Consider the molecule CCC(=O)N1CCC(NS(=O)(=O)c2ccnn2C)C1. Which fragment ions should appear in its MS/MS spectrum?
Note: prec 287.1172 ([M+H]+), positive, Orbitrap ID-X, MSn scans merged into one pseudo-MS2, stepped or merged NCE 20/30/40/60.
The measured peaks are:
Large, >30%: [70.0650	231.0912	287.1176]
Medium, 5-30%: [57.0333	68.0493	83.0602	149.0378]
Small, <5%: [41.0386	43.0542	56.0493	97.0395	129.0116	145.0065	202.0645]
